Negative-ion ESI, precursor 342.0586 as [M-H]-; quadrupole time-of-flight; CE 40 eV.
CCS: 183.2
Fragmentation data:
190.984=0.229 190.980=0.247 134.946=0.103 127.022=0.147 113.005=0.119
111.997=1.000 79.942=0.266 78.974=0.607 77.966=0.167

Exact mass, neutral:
343.0660
Precursor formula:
C13H16N3O4S2-
Assign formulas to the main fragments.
78.974 HNO2S-; 77.966 NO2S-
Which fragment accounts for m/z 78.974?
HNO2S-
Name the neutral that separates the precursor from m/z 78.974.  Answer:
C13H15N2O2S
So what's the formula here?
C13H17N3O4S2
Q: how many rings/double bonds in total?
7
Functional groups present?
methoxy, aniline nitrogen, sulfonamide, benzene ring, thiazole
Putative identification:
2-{[(2,4-dimethoxyphenyl)methyl](methyl)amino}-1,3-thiazole-5-sulfonamide
Give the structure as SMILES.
COc1ccc(CN(C)c2ncc(S(N)(=O)=O)s2)c(OC)c1
